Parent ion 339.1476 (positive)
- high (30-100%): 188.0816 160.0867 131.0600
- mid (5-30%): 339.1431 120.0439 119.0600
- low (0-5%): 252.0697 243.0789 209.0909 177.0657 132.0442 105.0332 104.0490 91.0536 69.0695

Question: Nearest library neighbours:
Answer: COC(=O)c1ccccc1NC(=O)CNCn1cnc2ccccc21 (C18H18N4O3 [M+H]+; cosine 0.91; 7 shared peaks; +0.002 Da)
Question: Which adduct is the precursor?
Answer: [M+H]+
Question: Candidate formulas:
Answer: C16H15FN8 (-0.1 ppm), C12H20F2N4O5 (+0.4 ppm), C14H26O7S (+1.2 ppm), C15H22N4O3S (-2.8 ppm), C9H21F3N4O6 (-2.9 ppm); 24 CHNOPSFCl formulas within 5 ppm
Question: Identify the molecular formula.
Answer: C15H22N4O3S
Question: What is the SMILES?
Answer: C1C(C)CCCN1S(=O)(=O)c1c(C)[nH]c(C)c1-c1nnc(C)o1
Question: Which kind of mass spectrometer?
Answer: Orbitrap ID-X
Question: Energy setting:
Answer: stepped or merged NCE 20/30/60
